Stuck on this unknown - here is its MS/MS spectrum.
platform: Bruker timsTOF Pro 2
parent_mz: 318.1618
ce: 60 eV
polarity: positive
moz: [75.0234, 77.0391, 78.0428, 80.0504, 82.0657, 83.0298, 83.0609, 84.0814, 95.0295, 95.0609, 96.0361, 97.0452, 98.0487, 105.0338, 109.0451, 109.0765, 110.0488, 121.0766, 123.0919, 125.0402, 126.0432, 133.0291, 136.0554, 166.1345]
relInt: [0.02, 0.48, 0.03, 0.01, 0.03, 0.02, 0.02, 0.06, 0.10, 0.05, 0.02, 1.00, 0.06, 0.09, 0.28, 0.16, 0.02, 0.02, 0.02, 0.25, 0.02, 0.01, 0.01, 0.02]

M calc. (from [M+H]+): 318.1618 - 1.0073 = 317.1545 Da
formula_candidates=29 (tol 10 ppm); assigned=C17H20FN3O2; error=+1.8 ppm; rdbe=9
MS2 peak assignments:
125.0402 C7H6FO+, loss of C10H15N3O
109.0765 C6H9N2+, loss of C11H12FNO2
109.0451 C7H6F+, loss of C10H15N3O2; fluorobenzyl
105.0338 C7H5O+, loss of C10H16FN3O
97.0452 C6H6F+, loss of C11H15N3O2
95.0295 C6H4F+, loss of C11H17N3O2
77.0391 C6H5+, loss of C11H16FN3O2; phenyl
Substructure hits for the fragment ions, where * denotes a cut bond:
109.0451 *C(*)c1ccccc1F
97.0452 *c1ccccc1F
95.0295 *c1ccccc1F
77.0391 *c1ccccc1*
Everything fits 2-(2-fluorophenyl)-2-[4-(1-methyl-1H-pyrazol-5-yl)piperidin-1-yl]acetic acid, C17H20FN3O2, SMILES Cn1nccc1C1CCN(C(C(=O)O)c2ccccc2F)CC1.
